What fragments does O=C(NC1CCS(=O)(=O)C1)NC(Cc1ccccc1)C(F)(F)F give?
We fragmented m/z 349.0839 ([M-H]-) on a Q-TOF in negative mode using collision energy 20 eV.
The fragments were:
Mass  norm. int.
63.9624  25
117.0015  23
128.0520  25
134.0256  69
160.0057  61
168.0637  999
171.0563  80
211.0687  720
231.0718  76
231.0792  32
329.0755  229
330.0903  23
Ion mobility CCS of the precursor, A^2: 173.5
